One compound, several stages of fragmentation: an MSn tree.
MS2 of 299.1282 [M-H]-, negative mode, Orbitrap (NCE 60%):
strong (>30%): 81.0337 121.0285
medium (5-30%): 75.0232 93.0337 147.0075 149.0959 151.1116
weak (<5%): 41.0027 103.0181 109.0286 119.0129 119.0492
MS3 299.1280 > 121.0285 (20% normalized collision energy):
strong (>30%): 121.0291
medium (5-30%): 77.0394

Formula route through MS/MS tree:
C18H19O4- -(C11H14O2)-> C7H5O2-
Q: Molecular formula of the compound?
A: C18H20O4
Q: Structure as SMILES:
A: O=C(O)c1ccccc1C(=O)OC1CC2CC1C1CCCC21
